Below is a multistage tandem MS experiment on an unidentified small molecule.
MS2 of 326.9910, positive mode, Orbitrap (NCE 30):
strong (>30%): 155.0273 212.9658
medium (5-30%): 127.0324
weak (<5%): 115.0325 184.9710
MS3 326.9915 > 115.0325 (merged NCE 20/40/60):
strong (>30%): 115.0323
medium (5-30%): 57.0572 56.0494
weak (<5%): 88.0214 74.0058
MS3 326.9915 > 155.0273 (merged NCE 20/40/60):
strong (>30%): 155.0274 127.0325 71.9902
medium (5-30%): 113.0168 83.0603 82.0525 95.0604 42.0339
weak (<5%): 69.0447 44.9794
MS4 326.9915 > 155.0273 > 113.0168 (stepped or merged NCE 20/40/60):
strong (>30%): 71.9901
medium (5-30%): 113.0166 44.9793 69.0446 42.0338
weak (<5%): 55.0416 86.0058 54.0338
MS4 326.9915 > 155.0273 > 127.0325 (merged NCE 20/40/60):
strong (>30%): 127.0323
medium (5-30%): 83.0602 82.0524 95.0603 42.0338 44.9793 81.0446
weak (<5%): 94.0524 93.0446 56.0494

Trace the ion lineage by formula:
C11H12BrN4OS+ -(C7H5BrN2O)-> C4H7N2S+
C11H12BrN4OS+ -(C5H5BrN2)-> C6H7N2OS+ -(C2H2O)-> C4H5N2S+
C11H12BrN4OS+ -(C5H5BrN2)-> C6H7N2OS+ -(CO)-> C5H7N2S+
{"adduct": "[M+H]+", "formula": "C11H11BrN4OS", "smiles": "Cn1ccnc1SCC(=O)Nc1ccc(Br)cn1"}
